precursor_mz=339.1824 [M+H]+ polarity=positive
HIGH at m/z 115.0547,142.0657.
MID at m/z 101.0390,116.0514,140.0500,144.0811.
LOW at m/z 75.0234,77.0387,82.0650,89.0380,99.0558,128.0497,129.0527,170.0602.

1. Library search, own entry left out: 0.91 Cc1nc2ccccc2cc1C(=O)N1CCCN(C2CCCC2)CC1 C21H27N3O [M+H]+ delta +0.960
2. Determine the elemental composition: C19H22N4O2
3. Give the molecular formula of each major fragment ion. 170.0602 C11H8NO+, 144.0811 C10H10N+, 142.0657 C10H8N+, 140.0500 C10H6N+
4. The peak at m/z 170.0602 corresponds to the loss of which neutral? C8H15N3O
5. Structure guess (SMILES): Cc1cc(C(=O)N2CCCC(N3CCNC3=O)C2)c2ccccc2n1
6. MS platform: Bruker timsTOF Pro 2
7. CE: 60 eV
8. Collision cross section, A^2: 178.3
